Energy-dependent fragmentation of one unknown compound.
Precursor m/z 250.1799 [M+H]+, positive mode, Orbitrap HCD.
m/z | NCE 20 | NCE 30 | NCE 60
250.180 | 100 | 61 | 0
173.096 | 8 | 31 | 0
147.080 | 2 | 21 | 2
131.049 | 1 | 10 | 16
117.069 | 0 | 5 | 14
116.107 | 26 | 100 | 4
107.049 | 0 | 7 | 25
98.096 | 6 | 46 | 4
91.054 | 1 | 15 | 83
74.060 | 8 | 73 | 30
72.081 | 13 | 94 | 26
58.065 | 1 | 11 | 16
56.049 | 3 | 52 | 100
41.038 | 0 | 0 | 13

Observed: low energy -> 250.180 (C15H24NO2+) base peak; high energy -> 56.049 (C3H6N+) base peak.
Fragment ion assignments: 173.096 C12H13O+; 147.080 C10H11O+; 131.049 C9H7O+; 117.069 C9H9+; 116.107 C6H14NO+; 107.049 C7H7O+; 98.096 C6H12N+; 91.054 C7H7+. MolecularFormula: C15H23NO2. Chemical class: Benzenoids > Phenol ethers. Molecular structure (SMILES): C=CCc1ccccc1OCC(O)CNC(C)C. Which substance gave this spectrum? Alprenolol.
